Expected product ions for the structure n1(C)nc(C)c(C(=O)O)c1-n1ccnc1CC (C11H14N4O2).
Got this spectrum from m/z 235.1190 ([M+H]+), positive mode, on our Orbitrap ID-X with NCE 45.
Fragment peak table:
80.0492 / 0.12 C5H6N+, 92.0492 / 0.25, 95.0601 / 0.32 C5H7N2+, 107.0600 / 0.19 C6H7N2+, 110.0598 / 0.16, 119.0601 / 1.00, 134.0710 / 0.12, 138.0659 / 0.15, 152.0815 / 0.17, 162.0659 / 0.28, 217.1080 / 0.10 C11H13N4O+, 235.1188 / 0.16 C11H15N4O2+
